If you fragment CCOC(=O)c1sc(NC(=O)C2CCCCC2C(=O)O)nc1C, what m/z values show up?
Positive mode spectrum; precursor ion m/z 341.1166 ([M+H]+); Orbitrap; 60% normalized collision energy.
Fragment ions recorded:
mz,intensity
159.0222,100
81.0695,87
185.0018,27
188.0529,15
187.0537,12
141.0117,9
115.0322,8
109.0645,8
79.0540,4
213.0334,4
73.0103,3
